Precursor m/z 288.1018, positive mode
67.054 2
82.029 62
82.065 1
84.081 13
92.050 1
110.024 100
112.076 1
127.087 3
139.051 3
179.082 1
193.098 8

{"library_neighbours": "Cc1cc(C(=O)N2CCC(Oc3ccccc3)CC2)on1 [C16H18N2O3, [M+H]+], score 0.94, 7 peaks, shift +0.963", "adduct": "[M+H]+", "candidate_formulas": "C11H17N3O4S (+1.9 ppm), C16H14FNO3 (-4.3 ppm), C9H20ClFN3O2P (-7.1 ppm); 39 CHNOPSFCl formulas within 10 ppm", "formula": "C11H17N3O4S", "fragments": "110.024 C5H4NO2+; 84.081 C5H10N+; 82.029 C4H4NO+", "diagnostic_ions": "84.081 = tetrahydropyridinium (piperidine type)", "smiles": "CS(=O)(=O)NC1CCCN(C(=O)c2cc(C)no2)C1", "instrument": "Bruker timsTOF Pro 2", "collision_energy": "40 eV", "ccs": "161.1"}
